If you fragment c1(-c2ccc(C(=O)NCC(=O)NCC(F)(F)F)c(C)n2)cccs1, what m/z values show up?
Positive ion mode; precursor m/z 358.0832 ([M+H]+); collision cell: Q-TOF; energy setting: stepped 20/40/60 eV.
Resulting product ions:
m/e | 358.0839 | 202.0326 | 174.0376 | 231.0590 | 147.0267 | 173.0297 | 204.0302 | 176.0376 | 130.0655 | 141.0573 | 140.0501 | 233.0574
I | 100 | 94 | 60 | 34 | 27 | 10 | 5 | 4 | 4 | 3 | 3 | 3
annotation | C15H15F3N3O2S+ | C11H8NOS+ | C10H8NS+ | C12H11N2OS+ | - | C10H7NS+ | - | - | - | - | - | -
